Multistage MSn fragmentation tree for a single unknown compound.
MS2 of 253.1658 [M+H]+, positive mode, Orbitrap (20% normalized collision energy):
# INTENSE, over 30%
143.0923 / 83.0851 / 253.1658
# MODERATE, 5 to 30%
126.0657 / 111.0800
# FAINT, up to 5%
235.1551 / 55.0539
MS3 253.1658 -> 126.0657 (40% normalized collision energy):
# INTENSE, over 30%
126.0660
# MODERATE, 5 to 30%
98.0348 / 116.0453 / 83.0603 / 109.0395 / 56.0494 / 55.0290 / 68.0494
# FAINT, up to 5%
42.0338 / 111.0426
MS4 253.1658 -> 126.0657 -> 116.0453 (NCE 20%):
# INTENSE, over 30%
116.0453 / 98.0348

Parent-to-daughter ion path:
C12H21N4O2+ -(C7H13NO)-> C5H8N3O+
{"formula": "C12H20N4O2", "smiles": "O=C(NCCCc1n[nH]c(=O)[nH]1)C1CCCCC1"}
